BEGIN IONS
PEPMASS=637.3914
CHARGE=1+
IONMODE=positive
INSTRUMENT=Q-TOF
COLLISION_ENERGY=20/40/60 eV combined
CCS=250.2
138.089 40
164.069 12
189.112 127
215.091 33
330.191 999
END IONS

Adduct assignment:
[2M+Na]+
Identify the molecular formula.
C15H25N5O2
Interpreted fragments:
330.191 C15H25N5NaO2+, 189.112 C8H14N4Na+, 138.089 C6H13NNaO+
Annotated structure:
Cc1cc(CNC(=O)NCCC2(O)CCC2)nc(N(C)C)n1
